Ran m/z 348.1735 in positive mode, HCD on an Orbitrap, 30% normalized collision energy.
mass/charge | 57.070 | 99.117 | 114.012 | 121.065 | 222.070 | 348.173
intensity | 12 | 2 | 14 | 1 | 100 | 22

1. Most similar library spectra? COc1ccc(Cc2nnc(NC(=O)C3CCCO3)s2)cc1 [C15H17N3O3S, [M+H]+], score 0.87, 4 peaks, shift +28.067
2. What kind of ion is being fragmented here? [M+H]+
3. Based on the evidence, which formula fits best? C18H25N3O2S
4. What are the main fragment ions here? 222.070 C10H12N3OS+, 114.012 C3H4N3S+, 57.070 C4H9+
5. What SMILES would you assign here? C(c1ccc(OC)cc1)c1nnc(NC(=O)C(CC)CCCC)s1
6. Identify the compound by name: 2-ethyl-N-[5-(4-methoxybenzyl)-1,3,4-thiadiazol-2-yl]hexanamide
